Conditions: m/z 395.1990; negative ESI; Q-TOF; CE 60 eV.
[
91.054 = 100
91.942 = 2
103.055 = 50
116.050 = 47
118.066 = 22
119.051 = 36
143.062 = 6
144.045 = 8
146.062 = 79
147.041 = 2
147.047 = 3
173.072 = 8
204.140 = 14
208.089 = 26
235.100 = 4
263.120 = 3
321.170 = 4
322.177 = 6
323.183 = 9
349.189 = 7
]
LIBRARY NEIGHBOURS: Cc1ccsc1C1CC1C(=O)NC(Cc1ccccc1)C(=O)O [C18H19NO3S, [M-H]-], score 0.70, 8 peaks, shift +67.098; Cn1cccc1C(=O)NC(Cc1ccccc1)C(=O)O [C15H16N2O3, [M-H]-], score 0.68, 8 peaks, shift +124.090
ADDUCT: [M-H]-
CANDIDATE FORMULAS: C23H28N2O4 (+3.5 ppm), C19H34ClFO5 (-4.0 ppm), C20H32ClF3O2 (+5.0 ppm); 77 CHNOPSFCl formulas within 10 ppm
FORMULA: C23H28N2O4
SMILES: CC1CN(Cc2ccc(C(=O)NC(Cc3ccccc3)C(=O)O)cc2)CC(C)O1
